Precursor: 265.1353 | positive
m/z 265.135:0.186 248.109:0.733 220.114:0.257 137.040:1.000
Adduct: [M+H]+
Candidate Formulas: C14H17FN2O2 (+2.3 ppm), C12H22FO3P (-3.9 ppm), C7H14F2N8O (+8.2 ppm); 13 CHNOPSFCl formulas within 10 ppm
Formula: C14H17FN2O2
Rdbe: 7
Smiles: O=C(c1cc(C)ccc1F)N1CCCC(C(N)=O)C1
Instrument: Bruker timsTOF Pro 2
Collision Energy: 20 eV
Ccs: 156.6
